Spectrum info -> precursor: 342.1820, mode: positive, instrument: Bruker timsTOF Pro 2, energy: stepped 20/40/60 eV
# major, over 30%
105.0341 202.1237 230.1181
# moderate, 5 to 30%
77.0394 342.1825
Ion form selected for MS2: [M+H]+. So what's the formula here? C19H23N3O3. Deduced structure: C1N(C(=O)c2ccccc2)CCCC1(C)C(=O)N(C)Cc1ccon1. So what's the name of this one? 1-benzoyl-N,3-dimethyl-N-[(1,2-oxazol-3-yl)methyl]piperidine-3-carboxamide.
